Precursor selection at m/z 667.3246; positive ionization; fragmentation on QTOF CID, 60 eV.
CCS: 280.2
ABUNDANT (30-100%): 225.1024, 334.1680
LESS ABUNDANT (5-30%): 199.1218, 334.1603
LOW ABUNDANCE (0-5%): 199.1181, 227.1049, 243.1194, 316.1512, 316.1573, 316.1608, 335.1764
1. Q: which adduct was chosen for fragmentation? [2M+H]+
2. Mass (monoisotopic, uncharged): 333.1590
3. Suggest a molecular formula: C19H19N5O
4. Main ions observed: 334.1680 C19H20N5O+; 225.1024 C14H13N2O+; 199.1218 C13H15N2+
5. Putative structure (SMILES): Cc1ccccc1-n1nc(C(=O)Nc2ccc(N)nc2)c2c1CCC2
